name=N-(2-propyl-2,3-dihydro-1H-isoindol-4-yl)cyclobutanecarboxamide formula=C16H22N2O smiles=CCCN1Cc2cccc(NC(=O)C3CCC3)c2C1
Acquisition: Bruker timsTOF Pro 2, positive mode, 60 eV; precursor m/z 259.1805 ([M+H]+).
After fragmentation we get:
[77.039,638] C6H5+, [79.055,185], [91.054,607] C7H7+, [93.058,605] C6H7N+, [103.055,489] C8H7+, [106.066,565] C7H8N+, [108.081,738], [115.054,215] C9H7+, [116.050,173] C8H6N+, [117.058,502] C8H7N+, [118.065,359] C8H8N+, [119.072,201] C8H9N+, [120.081,1000] C8H10N+, [130.066,285] C9H8N+, [131.073,220] C9H9N+, [132.068,244] C8H8N2+, [132.081,170] C9H10N+, [133.077,667] C8H9N2+, [144.082,190] C10H10N+
CCS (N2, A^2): 166.6
